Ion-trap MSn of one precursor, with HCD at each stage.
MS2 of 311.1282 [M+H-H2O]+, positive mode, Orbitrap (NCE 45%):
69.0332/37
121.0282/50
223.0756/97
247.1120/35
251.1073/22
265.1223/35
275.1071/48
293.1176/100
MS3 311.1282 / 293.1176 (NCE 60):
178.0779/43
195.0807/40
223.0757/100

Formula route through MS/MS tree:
C19H19O4+, minus H2O gives C19H17O3+
FORMULA: C19H20O5
CLASS: Tetralins
SMILES: CC1CC(=O)C2=C(CCC3(O)C2C(=O)c2cccc(O)c2C3O)C1
NAME: Panglimycin C
